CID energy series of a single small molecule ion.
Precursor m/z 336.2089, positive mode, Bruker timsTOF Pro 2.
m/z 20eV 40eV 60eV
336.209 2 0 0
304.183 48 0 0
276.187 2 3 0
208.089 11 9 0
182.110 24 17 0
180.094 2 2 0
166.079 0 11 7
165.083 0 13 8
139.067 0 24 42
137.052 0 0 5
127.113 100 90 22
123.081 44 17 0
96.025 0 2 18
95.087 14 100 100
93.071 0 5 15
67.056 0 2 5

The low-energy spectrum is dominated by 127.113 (C8H15O+), the high-energy spectrum by 95.087 (C7H11+).
ADDUCT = [M+H]+
FRAGMENTS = 304.183 C17H23FN3O+, 208.089 C10H11FN3O+, 182.110 C9H13FN3+, 166.079 C8H9FN3+, 165.083 C9H10FN2+, 139.067 C7H8FN2+, 127.113 C8H15O+, 96.025 C5H3FN+
FORMULA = C18H26FN3O2
SMILES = c1ccc(N2CCN(C(=O)C3(OC)CCCCCC3)CC2)nc1F
